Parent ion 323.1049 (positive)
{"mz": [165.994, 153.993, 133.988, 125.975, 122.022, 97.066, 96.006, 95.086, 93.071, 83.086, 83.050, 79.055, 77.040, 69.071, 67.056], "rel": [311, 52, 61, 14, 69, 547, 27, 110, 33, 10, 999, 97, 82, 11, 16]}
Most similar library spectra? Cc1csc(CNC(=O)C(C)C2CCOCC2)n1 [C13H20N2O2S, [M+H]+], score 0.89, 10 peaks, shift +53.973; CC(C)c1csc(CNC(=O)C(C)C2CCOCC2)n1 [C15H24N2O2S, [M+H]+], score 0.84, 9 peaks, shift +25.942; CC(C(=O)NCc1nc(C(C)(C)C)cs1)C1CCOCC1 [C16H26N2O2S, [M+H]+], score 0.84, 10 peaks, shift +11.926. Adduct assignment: [M+H]+. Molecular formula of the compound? C13H17F3N2O2S. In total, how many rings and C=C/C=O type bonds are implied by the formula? 5. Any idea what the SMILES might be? CC(C(=O)NCc1nc(C(F)(F)F)cs1)C1CCOCC1. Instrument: Bruker timsTOF Pro 2. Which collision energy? 60 eV.
